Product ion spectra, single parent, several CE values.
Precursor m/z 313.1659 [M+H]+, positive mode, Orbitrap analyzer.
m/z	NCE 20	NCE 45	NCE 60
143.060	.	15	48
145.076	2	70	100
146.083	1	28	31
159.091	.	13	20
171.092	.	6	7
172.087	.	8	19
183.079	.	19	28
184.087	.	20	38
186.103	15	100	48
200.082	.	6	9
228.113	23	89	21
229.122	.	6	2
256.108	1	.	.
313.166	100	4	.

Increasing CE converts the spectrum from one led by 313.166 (C17H21N4O2+) to one led by 145.076 (C9H9N2+).
Can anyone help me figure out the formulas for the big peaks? 228.113 C13H14N3O+, 186.103 C11H12N3+, 184.087 C11H10N3+, 183.079 C11H9N3+, 172.087 C10H10N3+, 145.076 C9H9N2+, 143.060 C9H7N2+. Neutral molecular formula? C17H20N4O2. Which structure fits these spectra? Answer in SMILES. Cc1nc2ccccc2nc1N1CCOC(C(=O)NC2CC2)C1.
